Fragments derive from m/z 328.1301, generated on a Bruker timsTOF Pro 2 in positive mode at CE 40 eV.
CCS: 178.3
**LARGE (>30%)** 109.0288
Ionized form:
[M+H]+
Neutral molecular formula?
C17H17N3O4
Assigned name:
N-{1-[3-(3-methoxyphenyl)-1,2,4-oxadiazol-5-yl]ethyl}-2-methylfuran-3-carboxamide
What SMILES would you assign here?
COc1cccc(-c2noc(C(C)NC(=O)c3ccoc3C)n2)c1
